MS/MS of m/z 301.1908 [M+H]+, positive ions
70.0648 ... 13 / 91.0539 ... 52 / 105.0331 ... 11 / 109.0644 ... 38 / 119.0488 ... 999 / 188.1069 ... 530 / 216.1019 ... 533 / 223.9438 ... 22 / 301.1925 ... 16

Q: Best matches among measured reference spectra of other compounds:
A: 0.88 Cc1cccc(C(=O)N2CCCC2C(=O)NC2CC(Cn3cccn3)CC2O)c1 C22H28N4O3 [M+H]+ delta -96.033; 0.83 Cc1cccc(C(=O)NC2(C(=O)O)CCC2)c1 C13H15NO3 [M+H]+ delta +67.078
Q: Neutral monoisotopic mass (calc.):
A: 300.1838
Q: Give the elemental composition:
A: C18H24N2O2
Q: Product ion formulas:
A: 216.1019 C13H14NO2+; 188.1069 C12H14NO+; 119.0488 C8H7O+; 109.0644 C7H9O+; 91.0539 C7H7+
Q: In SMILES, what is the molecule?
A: c1(C(=O)N2CCCC2C(=O)NC2CCCC2)ccc(C)cc1
Q: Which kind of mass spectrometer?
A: Orbitrap ID-X
Q: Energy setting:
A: stepped or merged NCE 15/20/60
